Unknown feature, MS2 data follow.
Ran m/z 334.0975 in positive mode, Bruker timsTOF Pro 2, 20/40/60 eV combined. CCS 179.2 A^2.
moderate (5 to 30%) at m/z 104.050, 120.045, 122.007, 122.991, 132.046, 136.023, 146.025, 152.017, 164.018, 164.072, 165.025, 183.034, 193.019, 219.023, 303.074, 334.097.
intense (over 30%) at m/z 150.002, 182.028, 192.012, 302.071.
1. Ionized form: [M+H]+
2. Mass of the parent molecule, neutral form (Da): 333.0896
3. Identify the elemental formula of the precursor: C14H16N5O3S+
4. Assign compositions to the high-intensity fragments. 302.071 C13H12N5O2S+; 192.012 C9H6NO2S+; 182.028 C8H8NO2S+; 146.025 C8H4NO2+; 136.023 C7H6NS+
5. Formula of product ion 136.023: C7H6NS+
6. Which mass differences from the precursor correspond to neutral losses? CH4O (methanol) to 302.071
7. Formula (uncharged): C14H15N5O3S
8. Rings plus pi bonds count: 10
9. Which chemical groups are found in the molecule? ester; amide; methoxy; thioether; benzene ring
10. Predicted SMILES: COC(=O)c1cccc(NC(=O)CSc2nnnn2C2CC2)c1
11. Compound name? methyl 3-{2-[(1-cyclopropyl-1H-1,2,3,4-tetrazol-5-yl)sulfanyl]acetamido}benzoate
